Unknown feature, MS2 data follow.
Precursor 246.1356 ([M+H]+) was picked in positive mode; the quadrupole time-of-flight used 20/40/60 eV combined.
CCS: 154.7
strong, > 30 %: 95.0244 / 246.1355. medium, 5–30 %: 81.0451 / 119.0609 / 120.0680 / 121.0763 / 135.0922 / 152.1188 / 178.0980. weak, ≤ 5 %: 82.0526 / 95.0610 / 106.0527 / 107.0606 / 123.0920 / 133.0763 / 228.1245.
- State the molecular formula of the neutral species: C12H15N5O
- Top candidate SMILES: n1ccn2c1CCC(CNC(=O)c1cc[nH]n1)C2
